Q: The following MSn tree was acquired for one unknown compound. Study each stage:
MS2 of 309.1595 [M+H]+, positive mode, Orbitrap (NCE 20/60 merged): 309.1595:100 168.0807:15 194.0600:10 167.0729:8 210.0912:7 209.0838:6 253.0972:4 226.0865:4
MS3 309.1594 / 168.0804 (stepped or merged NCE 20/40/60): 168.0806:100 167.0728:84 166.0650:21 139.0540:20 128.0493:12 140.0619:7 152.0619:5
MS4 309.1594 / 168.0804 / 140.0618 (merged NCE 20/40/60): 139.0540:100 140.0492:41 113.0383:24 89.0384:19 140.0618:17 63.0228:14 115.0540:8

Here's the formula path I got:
C19H21N2O2+, minus C7H11NO2 gives C12H10N+, minus CH2N gives C11H8+
Q: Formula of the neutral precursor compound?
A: C19H20N2O2
Q: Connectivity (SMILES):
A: CCCCNC(=O)c1cc(-c2ccc(C)o2)nc2ccccc12
